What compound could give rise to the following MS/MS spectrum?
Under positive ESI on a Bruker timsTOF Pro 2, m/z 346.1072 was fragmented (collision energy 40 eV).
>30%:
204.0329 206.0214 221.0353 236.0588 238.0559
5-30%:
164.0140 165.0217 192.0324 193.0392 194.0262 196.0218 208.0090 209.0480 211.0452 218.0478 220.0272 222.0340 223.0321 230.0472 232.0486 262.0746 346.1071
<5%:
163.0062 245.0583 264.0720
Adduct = [M+H]+
Formula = C16H16ClN5O2
Smiles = COC1CC(c2nnc(C)o2)N(c2ncnc3cc(Cl)ccc23)C1
